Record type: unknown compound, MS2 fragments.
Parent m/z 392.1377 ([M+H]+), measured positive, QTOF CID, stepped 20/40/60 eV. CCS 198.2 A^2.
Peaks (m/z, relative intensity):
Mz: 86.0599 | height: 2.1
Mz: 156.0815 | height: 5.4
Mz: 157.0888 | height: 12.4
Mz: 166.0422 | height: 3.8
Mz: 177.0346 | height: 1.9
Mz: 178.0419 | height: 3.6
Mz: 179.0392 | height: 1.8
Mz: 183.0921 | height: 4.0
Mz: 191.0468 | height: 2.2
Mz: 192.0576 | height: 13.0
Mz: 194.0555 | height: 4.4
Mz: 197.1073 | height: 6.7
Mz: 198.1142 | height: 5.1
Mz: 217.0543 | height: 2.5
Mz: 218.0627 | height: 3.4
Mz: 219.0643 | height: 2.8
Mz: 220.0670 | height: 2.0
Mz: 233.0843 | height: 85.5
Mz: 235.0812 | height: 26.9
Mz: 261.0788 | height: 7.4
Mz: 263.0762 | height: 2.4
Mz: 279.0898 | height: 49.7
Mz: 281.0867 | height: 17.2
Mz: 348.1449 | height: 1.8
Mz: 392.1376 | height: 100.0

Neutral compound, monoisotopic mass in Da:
391.1299
Which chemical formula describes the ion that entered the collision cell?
C19H23ClN3O4+
Assigned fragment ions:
261.0788 C14H14ClN2O+, 233.0843 C13H14ClN2+, 197.1073 C13H13N2+
Composition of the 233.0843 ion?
C13H14ClN2+
To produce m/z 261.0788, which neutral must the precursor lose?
C5H9NO3
Candidate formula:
C19H22ClN3O4
Sum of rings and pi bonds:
10
What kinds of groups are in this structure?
carboxylic acid; amide; benzene ring; morpholine; pyrazole; aryl chloride
Report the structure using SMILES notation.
Cc1ccc(-n2nc(C)c(CC(=O)N3CCOCC3C(=O)O)c2C)cc1Cl
